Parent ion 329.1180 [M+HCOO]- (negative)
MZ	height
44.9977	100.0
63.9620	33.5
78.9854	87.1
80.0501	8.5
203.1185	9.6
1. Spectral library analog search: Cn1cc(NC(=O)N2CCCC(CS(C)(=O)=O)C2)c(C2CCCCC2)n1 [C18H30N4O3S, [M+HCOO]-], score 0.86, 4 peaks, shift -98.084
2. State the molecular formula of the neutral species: C13H20N2O3S
3. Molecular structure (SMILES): Cc1[nH]ccc1C(=O)N1CCCC(S(C)(=O)=O)CC1
4. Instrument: Orbitrap ID-X
5. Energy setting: 60% (normalized)
